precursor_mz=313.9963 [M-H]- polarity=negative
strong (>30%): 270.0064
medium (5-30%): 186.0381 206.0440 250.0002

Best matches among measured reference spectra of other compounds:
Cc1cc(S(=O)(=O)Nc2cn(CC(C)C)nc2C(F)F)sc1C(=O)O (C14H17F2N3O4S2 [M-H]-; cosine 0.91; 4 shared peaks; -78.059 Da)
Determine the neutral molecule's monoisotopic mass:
315.0035
Give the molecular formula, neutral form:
C12H10FNO4S2
Which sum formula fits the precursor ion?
C12H9FNO4S2-
Top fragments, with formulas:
270.0064 C11H9FNO2S2-; 250.0002 C11H8NO2S2-
Which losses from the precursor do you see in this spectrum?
CO2 (carbon dioxide) to 270.0064
In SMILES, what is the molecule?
Cc1ccc(F)c(NS(=O)(=O)c2ccsc2)c1C(=O)O
MS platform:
Orbitrap ID-X
Energy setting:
30% (normalized)
